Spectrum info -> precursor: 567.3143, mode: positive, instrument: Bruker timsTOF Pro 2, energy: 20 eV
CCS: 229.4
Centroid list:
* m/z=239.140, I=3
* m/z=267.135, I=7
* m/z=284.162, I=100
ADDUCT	[2M+H]+
NEUTRAL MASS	283.1532
FORMULA	C13H21N3O4
FRAGMENTS	284.162 C13H22N3O4+, 239.140 C12H19N2O3+
NAME	1-(1-acetylazetidine-3-carbonyl)-2-(methoxymethyl)pyrrolidine-2-carboxamide
SMILES	COCC1(C(N)=O)CCCN1C(=O)C1CN(C(C)=O)C1
